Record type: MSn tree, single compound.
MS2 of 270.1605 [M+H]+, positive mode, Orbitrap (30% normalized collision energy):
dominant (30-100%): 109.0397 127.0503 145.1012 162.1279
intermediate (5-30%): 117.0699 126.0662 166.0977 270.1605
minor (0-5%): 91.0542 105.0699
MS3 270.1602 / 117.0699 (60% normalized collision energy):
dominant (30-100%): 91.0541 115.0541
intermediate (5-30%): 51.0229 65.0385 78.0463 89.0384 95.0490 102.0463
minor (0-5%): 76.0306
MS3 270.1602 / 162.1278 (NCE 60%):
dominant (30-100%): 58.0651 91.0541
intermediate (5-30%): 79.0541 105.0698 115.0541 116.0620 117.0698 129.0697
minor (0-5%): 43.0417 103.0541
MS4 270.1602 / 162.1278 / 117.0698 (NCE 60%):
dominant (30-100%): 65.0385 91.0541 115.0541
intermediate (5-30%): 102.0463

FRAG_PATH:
C16H20N3O+, minus C7H11N3O gives C9H9+
C16H20N3O+, minus C5H4N2O gives C11H16N+, minus C2H7N gives C9H9+
Formula: C16H19N3O
Smiles: c1c(C(=O)N2Cc3ccccc3CC2CC)n[nH]c1C
